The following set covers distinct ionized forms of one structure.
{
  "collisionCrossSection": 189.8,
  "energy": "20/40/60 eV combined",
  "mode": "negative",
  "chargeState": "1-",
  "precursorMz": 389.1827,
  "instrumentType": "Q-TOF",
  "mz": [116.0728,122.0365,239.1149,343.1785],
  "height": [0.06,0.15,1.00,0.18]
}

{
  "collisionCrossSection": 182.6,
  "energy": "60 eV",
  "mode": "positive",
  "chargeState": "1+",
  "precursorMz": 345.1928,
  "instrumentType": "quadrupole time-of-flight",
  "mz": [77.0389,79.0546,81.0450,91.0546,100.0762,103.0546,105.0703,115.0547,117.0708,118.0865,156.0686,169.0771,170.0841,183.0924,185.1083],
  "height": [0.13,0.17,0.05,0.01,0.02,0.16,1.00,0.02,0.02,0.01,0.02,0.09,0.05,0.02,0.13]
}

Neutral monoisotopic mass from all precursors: 344.1845 from 389.1827 as [M+HCOO]-; 344.1855 from 345.1928 as [M+H]+.
1. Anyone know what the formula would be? C18H24N4O3
2. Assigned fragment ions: from the [M+HCOO]- precursor, 343.1785 C18H23N4O3-, 239.1149 C10H15N4O3-, 122.0365 C5H4N3O-, 116.0728 C5H10NO2-
3. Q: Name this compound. (2S,4S)-4-hydroxy-2-(hydroxymethyl)-N-{[1-(2-phenylethyl)-1H-imidazol-2-yl]methyl}pyrrolidine-1-carboxamide
4. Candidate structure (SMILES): O=C(NCc1nccn1CCc1ccccc1)N1CC(O)CC1CO
